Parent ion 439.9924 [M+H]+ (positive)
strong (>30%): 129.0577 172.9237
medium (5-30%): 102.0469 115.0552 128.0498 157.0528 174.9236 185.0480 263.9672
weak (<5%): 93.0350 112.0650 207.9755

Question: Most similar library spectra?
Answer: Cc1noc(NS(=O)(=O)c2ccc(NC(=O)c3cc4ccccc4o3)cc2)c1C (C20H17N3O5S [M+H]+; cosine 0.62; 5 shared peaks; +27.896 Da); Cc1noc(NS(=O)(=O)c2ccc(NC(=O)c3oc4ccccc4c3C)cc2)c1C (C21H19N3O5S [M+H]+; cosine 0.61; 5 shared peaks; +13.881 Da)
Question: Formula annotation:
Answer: C16H14BrN3O5S
Question: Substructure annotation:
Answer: amide; sulfonamide; benzene ring; furan; aryl bromide
Question: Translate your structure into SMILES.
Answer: Cc1noc(NS(=O)(=O)c2ccc(NC(=O)c3ccc(Br)o3)cc2)c1C
Question: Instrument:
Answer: Bruker timsTOF Pro 2
Question: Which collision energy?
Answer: 60 eV
Question: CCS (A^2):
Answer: 187.1
